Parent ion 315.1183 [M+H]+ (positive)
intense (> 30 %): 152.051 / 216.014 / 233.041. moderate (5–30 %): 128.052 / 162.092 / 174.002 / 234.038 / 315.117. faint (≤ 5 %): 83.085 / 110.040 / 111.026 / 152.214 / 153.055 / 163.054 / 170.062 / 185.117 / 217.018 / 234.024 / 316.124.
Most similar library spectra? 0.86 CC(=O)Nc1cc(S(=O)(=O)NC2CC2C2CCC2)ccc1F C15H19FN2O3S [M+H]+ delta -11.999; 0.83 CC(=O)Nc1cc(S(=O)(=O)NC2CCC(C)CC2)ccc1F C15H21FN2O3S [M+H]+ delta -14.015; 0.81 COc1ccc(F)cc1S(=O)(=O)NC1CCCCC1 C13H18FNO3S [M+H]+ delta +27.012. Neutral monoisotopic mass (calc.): 314.1100. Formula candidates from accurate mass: C14H19FN2O3S (+3.1 ppm), C14H22N2O2S2 (-4.0 ppm), C17H15F5 (+5.2 ppm), C14H22ClF3S (+8.7 ppm); 53 CHNOPSFCl formulas within 10 ppm. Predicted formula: C14H19FN2O3S. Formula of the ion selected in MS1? C14H20FN2O3S+. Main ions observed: 233.041 C8H10FN2O3S+, 216.014 C8H7FNO3S+, 152.051 C8H7FNO+. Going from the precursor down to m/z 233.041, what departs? C6H10. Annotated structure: C1CCC(NS(=O)(=O)c2ccc(F)c(NC(C)=O)c2)C1C. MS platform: Bruker timsTOF Pro 2. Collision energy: 20 eV.
